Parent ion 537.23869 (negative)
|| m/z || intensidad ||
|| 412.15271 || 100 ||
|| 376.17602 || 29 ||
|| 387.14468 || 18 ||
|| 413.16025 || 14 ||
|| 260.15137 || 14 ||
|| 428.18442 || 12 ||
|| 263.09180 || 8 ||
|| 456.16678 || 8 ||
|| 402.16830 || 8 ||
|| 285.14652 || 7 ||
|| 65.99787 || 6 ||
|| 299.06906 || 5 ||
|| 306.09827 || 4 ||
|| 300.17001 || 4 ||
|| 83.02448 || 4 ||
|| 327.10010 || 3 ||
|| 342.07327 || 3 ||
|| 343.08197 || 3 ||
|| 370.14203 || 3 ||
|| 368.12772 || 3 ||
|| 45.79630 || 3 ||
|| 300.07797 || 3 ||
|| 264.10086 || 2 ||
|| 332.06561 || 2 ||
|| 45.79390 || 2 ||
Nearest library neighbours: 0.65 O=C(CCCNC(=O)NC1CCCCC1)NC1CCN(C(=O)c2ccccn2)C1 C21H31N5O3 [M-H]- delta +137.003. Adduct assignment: [M-H]-. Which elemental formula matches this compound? C28H35ClN6O3. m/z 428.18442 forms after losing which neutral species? C6H7NO. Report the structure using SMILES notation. COc1c(Nc2ncc(Cl)c(NC3C4C=CC(C4)C3C(N)=O)n2)ccc2c1CCC(N1CCOCC1)CC2. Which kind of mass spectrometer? Orbitrap ID-X. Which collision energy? NCE 60%.
